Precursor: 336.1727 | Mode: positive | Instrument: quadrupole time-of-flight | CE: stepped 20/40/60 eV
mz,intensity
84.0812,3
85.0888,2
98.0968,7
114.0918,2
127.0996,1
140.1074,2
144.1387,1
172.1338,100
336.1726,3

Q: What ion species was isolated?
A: [M+H]+
Q: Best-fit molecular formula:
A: C17H22FN3O3
Q: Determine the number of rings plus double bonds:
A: 8
Q: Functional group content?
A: methoxy; tertiary amine; benzene ring; morpholine; aryl fluoride
Q: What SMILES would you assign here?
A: COCC1CN(Cc2nc(-c3ccccc3F)no2)CC(C)(C)O1
